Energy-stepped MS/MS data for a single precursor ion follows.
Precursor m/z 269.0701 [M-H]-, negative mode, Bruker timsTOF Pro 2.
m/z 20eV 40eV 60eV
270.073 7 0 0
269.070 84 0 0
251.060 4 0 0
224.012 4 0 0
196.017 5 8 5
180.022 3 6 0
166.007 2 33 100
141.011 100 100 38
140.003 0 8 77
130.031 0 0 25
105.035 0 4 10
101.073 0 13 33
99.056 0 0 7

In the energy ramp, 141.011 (C7H6ClO-) starts as the base peak and 166.007 (C8H5ClNO-) ends as it.
1. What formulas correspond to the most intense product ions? 166.007 C8H5ClNO-, 141.011 C7H6ClO-, 140.003 C7H5ClO-, 130.031 C8H4NO-, 101.073 C4H9N2O-
2. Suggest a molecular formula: C12H15ClN2O3
3. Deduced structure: CCNC(=O)CNC(=O)c1cc(Cl)c(O)cc1C
4. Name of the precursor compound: 2-[(5-chloro-4-hydroxy-2-methylphenyl)formamido]-N-ethylacetamide
